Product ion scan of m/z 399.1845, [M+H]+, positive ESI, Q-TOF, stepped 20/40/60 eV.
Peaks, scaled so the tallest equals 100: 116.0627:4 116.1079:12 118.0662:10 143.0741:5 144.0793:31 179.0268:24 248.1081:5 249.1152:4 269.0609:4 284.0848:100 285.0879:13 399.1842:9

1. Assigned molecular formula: C23H27ClN2O2
2. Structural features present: alcohol; tertiary amine; aniline nitrogen; benzene ring; piperidine; aryl chloride
3. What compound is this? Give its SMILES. C1CC(CO)CCN1Cc1ccccc1NCC1=Cc2cc(Cl)ccc2OC1
